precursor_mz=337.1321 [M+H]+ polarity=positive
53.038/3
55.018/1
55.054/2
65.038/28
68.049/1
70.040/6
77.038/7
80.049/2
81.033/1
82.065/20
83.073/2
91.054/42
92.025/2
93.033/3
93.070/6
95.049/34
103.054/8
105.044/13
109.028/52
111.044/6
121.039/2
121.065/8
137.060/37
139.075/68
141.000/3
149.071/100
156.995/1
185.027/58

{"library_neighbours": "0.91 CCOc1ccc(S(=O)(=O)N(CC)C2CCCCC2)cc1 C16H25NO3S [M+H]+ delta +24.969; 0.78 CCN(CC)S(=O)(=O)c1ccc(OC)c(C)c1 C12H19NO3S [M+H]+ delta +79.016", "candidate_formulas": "C10H20F4N4O2S (+1.5 ppm), C15H20N4O3S (-2.3 ppm), C14H25Cl2F3O (+4.1 ppm); 32 CHNOPSFCl formulas within 5 ppm", "formula": "C15H20N4O3S", "fragments": "185.027 C8H9O3S+, 95.049 C6H7O+, 91.054 C7H7+, 82.065 C5H8N+, 65.038 C5H5+", "groups": "sulfonamide, benzene ring, piperidine", "smiles": "C1(n2ccnn2)CCN(S(=O)(=O)c2ccc(OCC)cc2)CC1", "instrument": "Orbitrap ID-X", "collision_energy": "NCE 60"}
